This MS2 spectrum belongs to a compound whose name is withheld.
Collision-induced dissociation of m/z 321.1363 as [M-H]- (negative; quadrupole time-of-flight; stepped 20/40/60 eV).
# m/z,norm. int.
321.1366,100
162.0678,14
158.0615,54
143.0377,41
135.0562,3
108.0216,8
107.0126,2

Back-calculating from [M-H]-, 321.1363 + 1.0073 yields a neutral mass of 322.1436 Da.
Candidate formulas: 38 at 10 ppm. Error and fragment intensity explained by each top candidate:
C12H24Cl2N6 -1.2 ppm, 100%
C18H18N4O2 +1.9 ppm, 100%
C13H19ClN8 +4.5 ppm, 100%
NOTE: C18H18N4O2 and C12H24Cl2N6 tie on coverage -> reporting C18H18N4O2 (+1.9 ppm, RDBE 12)
Taking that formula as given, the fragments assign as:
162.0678 C8H8N3O-, loss of C10H9NO
158.0615 C10H8NO-, loss of C8H9N3O
108.0216 C4H2N3O-, loss of C14H15NO
The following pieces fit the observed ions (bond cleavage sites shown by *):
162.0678 *C(=O)Nc1cnn(CC2CC2)c1
158.0615 *c1cc(OC)nc2ccccc12
108.0216 *C(=O)Nc1cnn(*)c1
Hence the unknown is COc1cc(C(=O)Nc2cnn(CC3CC3)c2)c2ccccc2n1, corresponding to C18H18N4O2.
